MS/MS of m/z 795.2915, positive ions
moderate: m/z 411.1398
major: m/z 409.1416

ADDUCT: [2M+Na]+
FORMULA: C20H23ClN4O2
INSTRUMENT: Bruker timsTOF Pro 2
COLLISION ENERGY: 40 eV
CCS: 280.6
